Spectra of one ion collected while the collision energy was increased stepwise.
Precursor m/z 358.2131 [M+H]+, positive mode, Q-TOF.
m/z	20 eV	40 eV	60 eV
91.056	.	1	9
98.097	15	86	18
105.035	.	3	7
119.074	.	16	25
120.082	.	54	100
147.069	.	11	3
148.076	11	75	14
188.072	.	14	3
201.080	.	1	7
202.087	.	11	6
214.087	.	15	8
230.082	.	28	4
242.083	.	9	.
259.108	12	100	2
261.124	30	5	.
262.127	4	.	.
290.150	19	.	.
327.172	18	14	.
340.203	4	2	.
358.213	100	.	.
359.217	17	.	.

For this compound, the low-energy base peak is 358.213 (C20H28N3O3+) and the high-energy base peak is 120.082 (C8H10N+).
1. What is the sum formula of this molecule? C20H27N3O3
2. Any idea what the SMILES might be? CNC(=O)c1ccc(CN(C)C(=O)C2CC(=O)N(C3CCCC3)C2)cc1
